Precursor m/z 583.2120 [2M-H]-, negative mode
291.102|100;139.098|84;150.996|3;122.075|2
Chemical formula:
C14H17ClN4O
Structure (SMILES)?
CCC(NC(=O)Cc1cccc(Cl)c1)c1nc(C)n[nH]1
Instrument:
Bruker timsTOF Pro 2
Collision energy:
20/40/60 eV combined
Collision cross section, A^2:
231.8
